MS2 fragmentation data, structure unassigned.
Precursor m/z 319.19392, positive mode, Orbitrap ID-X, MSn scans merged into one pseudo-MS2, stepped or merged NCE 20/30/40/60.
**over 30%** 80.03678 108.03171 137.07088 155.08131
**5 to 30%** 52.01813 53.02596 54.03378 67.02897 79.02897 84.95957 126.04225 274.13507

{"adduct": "[M+H]+", "formula": "C17H23FN4O", "smiles": "CCCc1cc(C(=O)NCC(c2cccc(F)c2)N(C)C)n[nH]1"}
